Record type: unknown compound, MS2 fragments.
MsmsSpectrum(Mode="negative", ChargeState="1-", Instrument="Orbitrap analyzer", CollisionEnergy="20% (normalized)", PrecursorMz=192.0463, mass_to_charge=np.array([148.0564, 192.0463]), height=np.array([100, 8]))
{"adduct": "[M-H]-", "neutral_mass": "193.0539", "fragments": "148.0564 C9H7FN-", "formula": "C10H8FNO2", "groups": "carboxylic acid, benzene ring, indole, aryl fluoride", "smiles": "Cc1cc(F)cc2[nH]c(C(=O)O)cc12"}
